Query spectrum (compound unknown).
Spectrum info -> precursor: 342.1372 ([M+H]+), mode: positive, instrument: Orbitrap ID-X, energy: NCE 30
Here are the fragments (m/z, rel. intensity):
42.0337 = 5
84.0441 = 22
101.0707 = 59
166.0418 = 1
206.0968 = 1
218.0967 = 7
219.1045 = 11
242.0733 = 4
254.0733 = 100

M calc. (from [M+H]+): 342.1372 - 1.0073 = 341.1299 Da
Taking C19H20ClN3O from the 27 candidates at 5 ppm (+1.3 ppm error, RDBE 11).
Sub-formulas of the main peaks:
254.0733 C16H13ClN+, loss of C3H8N2O
242.0733 C15H13ClN+, loss of C4H8N2O
219.1045 C16H13N+, loss of C3H8ClN2O
218.0967 C16H12N+, loss of C3H9ClN2O
101.0707 C4H9N2O+, loss of C15H12ClN
84.0441 C4H6NO+, loss of C15H15ClN2
42.0337 C2H4N+, loss of C17H17ClN2O
Possible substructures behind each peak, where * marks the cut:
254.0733 *CC(c1ccccc1Cl)c1c[nH]c2ccccc12
242.0733 *C(c1ccccc1Cl)c1c[nH]c2ccccc12
219.1045 *CC(c1ccccc1*)c1c[nH]c2ccccc12
218.0967 *CC(c1ccccc1*)c1c[nH]c2ccccc12
We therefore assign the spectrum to NC(=O)CCNCC(c1ccccc1Cl)c1c[nH]c2ccccc12, a compound of formula C19H20ClN3O.
